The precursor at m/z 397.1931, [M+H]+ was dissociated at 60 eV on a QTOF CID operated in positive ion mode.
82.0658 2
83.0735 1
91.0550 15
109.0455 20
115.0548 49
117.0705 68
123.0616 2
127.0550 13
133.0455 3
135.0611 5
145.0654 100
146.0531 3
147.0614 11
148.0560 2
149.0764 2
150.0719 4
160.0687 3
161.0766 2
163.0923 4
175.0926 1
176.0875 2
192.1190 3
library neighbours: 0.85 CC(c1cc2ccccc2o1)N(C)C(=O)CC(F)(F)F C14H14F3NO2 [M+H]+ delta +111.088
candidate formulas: C20H32ClF3S (-1.8 ppm), C23H25FN2O3 (+2.3 ppm), C17H30F2N2O4S (-9.1 ppm); 90 CHNOPSFCl formulas within 10 ppm
formula: C23H25FN2O3
diagnostic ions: 109.0455 = fluorobenzyl
smiles: CC(NC(=O)N1CCC(O)(Cc2ccc(F)cc2)CC1)c1cc2ccccc2o1
